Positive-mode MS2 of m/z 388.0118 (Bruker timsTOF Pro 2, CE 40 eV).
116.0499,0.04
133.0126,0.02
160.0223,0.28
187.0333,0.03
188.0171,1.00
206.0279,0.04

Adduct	[M+H]+
Neutral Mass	387.0041
Formula	C17H14BrN3OS
Fragments	188.0171 C10H6NOS+, 187.0333 C10H7N2S+, 160.0223 C9H6NS+
Groups	amide, benzene ring, pyridine, thiazole, aryl bromide
Smiles	CCN(C(=O)c1csc(-c2ccccc2)n1)c1ccc(Br)cn1
